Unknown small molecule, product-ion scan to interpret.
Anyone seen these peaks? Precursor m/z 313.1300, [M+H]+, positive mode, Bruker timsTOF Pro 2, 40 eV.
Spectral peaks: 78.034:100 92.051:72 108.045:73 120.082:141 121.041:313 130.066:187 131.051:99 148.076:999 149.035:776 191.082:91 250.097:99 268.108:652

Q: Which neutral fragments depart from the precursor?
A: CH3NO (formamide (or NH3 + CO)) to 268.108
Q: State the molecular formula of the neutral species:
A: C16H16N4O3
Q: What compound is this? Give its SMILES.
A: NC(=O)c1ccc(C(=O)NC2CCOC2c2cccnc2)cn1
